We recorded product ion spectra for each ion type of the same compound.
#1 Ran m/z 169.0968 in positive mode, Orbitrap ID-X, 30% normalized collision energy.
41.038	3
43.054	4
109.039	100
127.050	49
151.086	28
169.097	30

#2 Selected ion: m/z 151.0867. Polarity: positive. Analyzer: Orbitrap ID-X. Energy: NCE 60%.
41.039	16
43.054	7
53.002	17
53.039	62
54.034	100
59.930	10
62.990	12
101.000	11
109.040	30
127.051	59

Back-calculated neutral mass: 168.0895 from 169.0968 as [M+H]+, 168.0900 from 151.0867 as [M+H-H2O]+.
Q: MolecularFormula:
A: C8H12N2O2
Q: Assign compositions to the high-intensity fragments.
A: from the [M+H]+ precursor, 151.086 C8H11N2O+; 127.050 C5H7N2O2+; 109.039 C5H5N2O+; 43.054 C3H7+
Q: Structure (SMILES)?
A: Cc1cc(C(=O)O)nn1C(C)C
